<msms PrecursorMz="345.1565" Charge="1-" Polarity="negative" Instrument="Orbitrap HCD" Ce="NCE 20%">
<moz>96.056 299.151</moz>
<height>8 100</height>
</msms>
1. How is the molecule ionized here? [M+HCOO]-
2. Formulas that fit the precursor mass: C16H28OS2 (+0.5 ppm), C16H20N4O2 (-1.1 ppm), C13H26F2O3S (+4.1 ppm); 15 CHNOPSFCl formulas within 5 ppm
3. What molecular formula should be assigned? C16H20N4O2
4. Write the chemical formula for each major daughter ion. 299.151 C16H19N4O2-, 96.056 C4H6N3-
5. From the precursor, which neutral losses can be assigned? CH2O2 (formic acid from the adduct) to 299.151
6. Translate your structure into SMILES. CC(=O)c1cccc(NC(=O)CC(C)n2nc(C)nc2C)c1
